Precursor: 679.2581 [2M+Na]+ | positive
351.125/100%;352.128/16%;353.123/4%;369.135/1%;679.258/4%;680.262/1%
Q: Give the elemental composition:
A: C19H21ClN2O
Q: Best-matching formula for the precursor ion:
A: C38H42Cl2N4NaO2+
Q: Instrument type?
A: Bruker timsTOF Pro 2
Q: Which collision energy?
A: 20 eV
Q: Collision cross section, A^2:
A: 266.1
